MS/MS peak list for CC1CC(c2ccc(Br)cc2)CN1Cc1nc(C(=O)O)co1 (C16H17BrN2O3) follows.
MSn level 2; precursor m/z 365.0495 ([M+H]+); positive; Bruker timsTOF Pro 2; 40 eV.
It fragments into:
129.0705[12] [C10H9+],130.0731[6],143.0861[7] [C11H11+],144.0939[30] [C11H12+],168.9655[18] [C7H6Br+],182.9815[3] [C8H8Br+],209.9919[15] [C9H9BrN+],223.0121[4] [C11H12Br+],252.0386[100] [C12H15BrN+]
CCS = 179.1
